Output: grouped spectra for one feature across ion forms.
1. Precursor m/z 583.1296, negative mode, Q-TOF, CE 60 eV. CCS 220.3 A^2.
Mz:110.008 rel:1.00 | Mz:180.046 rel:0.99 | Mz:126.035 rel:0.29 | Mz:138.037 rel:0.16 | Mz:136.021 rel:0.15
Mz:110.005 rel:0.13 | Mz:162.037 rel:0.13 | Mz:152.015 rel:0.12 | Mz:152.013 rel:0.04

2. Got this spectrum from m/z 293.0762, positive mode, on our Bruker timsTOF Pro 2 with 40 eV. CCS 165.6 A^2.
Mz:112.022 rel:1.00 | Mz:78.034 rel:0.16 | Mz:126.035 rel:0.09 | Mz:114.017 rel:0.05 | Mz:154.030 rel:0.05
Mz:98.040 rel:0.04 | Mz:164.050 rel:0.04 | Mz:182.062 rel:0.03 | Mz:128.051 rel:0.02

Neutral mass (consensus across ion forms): 292.0684 from 583.1296 as [2M-H]-; 292.0689 from 293.0762 as [M+H]+
- What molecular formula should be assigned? C14H13FN2O2S
- List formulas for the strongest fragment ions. from the [M+H]+ precursor, 154.030 C7H5FNO2+; 126.035 C6H5FNO+; 112.022 C5H6NS+; 98.040 C5H5FN+; 78.034 C5H4N+
- Translate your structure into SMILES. O=C(CCSc1ccccn1)Nc1cc(F)ccc1O
- What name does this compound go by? N-(5-fluoro-2-hydroxyphenyl)-3-(pyridin-2-ylsulfanyl)propanamide
